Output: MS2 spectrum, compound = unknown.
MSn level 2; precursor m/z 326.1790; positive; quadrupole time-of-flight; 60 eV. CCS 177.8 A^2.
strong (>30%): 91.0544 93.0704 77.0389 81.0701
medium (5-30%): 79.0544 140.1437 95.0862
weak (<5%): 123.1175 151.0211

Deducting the [M+H]+ adduct from the precursor gives 326.1790 - 1.0073 = 325.1717 Da.
How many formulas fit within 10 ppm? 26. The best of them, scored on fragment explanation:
C17H27NO3S +1.7 ppm, 100%
C15H24FN5S -5.9 ppm, 100%
C17H24FNO4 +8.6 ppm, 100%
C13H23N7OS +10.0 ppm, 100%
On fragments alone C17H27NO3S and C15H24FN5S are a draw. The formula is C17H27NO3S (+1.7 ppm, RDBE 5).
Peak-by-peak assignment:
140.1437 C9H18N+, loss of C8H10O3S
123.1175 C9H15+, loss of C8H13NO3S
95.0862 C7H11+, loss of C10H17NO3S
93.0704 C7H9+, loss of C10H19NO3S
91.0544 C7H7+, loss of C10H21NO3S
81.0701 C6H9+, loss of C11H19NO3S
79.0544 C6H7+, loss of C11H21NO3S
77.0389 C6H5+, loss of C11H23NO3S
Pieces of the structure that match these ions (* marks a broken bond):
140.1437 *N1CCCC1C1CCCC1
123.1175 *CCCC(*)C1CCCC1
95.0862 *CC(*)C1CCCC1
93.0704 *CC(*)C1CCCC1
What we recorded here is 1-(2-cyclopentylpyrrolidine-1-carbonyl)-6lambda6-thiaspiro[2.5]octane-6,6-dione, with formula C17H27NO3S and SMILES O=C(C1CC12CCS(=O)(=O)CC2)N1CCCC1C1CCCC1.
